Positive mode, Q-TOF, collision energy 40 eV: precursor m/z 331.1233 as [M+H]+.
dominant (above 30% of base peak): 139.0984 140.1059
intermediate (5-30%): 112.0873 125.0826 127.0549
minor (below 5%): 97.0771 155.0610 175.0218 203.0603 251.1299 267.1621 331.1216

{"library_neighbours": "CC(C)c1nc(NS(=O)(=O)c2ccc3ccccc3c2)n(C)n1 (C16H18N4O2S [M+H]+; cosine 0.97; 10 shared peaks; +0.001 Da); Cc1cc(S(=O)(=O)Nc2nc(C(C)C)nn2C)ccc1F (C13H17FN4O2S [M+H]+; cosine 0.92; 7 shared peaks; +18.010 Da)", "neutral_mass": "330.1150", "formula": "C16H18N4O2S", "smiles": "CC(C)c1nc(NS(=O)(=O)c2cccc3ccccc23)n(C)n1"}
